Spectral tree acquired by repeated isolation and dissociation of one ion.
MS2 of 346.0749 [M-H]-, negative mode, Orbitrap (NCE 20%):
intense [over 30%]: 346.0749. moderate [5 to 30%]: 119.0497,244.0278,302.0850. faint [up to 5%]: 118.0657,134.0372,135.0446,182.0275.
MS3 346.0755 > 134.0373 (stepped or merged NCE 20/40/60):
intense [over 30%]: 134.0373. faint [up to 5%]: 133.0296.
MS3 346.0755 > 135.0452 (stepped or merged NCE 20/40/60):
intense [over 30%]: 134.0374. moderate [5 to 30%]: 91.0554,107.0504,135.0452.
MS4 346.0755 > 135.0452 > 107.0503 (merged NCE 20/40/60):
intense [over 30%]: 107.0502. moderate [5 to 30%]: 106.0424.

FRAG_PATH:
C17H16NO5S- -(C9H10NO3S)-> C8H6O2-
C17H16NO5S- -(C9H9NO3S)-> C8H7O2- -(CO)-> C7H7O-
Question: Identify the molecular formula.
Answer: C17H17NO5S
Question: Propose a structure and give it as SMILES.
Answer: O=C(O)c1cccc(CCNS(=O)(=O)c2ccc3c(c2)CCO3)c1
Question: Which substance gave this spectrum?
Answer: 3-[2-(2,3-dihydro-1-benzofuran-5-sulfonamido)ethyl]benzoic acid
